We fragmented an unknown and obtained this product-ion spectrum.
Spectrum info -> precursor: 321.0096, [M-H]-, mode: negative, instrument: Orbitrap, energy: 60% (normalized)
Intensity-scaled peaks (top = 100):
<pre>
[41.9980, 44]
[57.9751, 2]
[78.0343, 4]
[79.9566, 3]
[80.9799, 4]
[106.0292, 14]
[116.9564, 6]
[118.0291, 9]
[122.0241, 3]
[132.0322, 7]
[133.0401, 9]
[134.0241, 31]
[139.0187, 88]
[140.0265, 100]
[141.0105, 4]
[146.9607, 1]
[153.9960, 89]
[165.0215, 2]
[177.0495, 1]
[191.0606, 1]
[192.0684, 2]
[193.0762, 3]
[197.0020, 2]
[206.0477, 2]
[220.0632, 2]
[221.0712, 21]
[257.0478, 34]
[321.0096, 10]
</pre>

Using [M-H]-, the arithmetic 321.0096 + 1.0073 gives 322.0169 Da for M.
Note: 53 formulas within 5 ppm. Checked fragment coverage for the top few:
C8H12ClN6O2PS +0.1 ppm, 85%
C8H11F4N2O3PS +1.4 ppm, 86%
C13H11N2O4PS -2.6 ppm, 94%
C14H11ClN2O3S -3.2 ppm, 99%
The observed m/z 221.0712 matches C14H9N2O-, which is contained in C14H11ClN2O3S and absent from C13H11N2O4PS.
The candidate C14H11ClN2O3S wins on explained fragment intensity; error -3.2 ppm, RDBE 10.
Peak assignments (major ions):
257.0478 C14H10ClN2O-, loss of sulfur dioxide (O2S)
221.0712 C14H9N2O-, loss of ClHO2S
153.9960 C6H4NO2S-, loss of C8H6ClNO
140.0265 C7H7ClN-, loss of C7H3NO3S
133.0401 C7H5N2O-, loss of C7H5ClO2S
118.0291 C7H4NO-, loss of C7H6ClNO2S
41.9980 CNO-, loss of C13H10ClNO2S; cyanate
Q: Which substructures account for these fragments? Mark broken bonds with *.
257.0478 *c1ccccc1NC(=O)N(*)c1ccc(C)c(Cl)c1
153.9960 *Nc1ccccc1S(*)(=O)=O
140.0265 *N(*)c1ccc(C)c(Cl)c1
118.0291 *C(=O)Nc1ccccc1*
Spectrum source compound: Cc1ccc(N2C(=O)Nc3ccccc3S2(=O)=O)cc1Cl, C14H11ClN2O3S.
